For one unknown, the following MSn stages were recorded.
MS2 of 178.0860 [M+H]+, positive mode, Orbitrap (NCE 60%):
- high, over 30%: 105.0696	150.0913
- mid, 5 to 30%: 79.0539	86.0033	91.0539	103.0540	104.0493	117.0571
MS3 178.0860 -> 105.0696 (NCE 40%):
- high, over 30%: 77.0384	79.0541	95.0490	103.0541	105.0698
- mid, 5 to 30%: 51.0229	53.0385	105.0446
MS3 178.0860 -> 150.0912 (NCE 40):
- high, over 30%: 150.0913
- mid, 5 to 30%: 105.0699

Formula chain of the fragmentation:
C10H12NO2+ -(CO)-> C9H12NO+
{"formula": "C10H11NO2", "smiles": "O=C(O)c1cc2c(cn1)CCCC2"}
